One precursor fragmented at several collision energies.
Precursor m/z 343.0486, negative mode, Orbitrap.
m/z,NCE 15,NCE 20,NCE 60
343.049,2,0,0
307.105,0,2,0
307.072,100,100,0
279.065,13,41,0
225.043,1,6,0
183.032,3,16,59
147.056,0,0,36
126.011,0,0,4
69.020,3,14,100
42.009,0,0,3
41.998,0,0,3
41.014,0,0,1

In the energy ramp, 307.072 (C12H12ClN6O2-) starts as the base peak and 69.020 (CHN4-) ends as it.
- Note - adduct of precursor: [M+Cl]-
- Interpreted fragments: 307.072 C12H12ClN6O2-, 183.032 C8H8ClN2O-, 69.020 CHN4-
- Which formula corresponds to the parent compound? C12H13ClN6O2
- In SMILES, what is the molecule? CNC(=O)c1cc(NC(=O)CCn2cnnn2)ccc1Cl
